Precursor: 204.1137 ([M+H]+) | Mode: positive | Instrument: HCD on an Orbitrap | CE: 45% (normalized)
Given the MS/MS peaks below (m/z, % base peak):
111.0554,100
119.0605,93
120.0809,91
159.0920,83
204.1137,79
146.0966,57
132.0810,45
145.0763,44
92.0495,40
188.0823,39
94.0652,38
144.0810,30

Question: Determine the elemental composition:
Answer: C11H13N3O
Question: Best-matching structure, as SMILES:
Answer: CC1CC(=O)NN=C1c1ccc(N)cc1
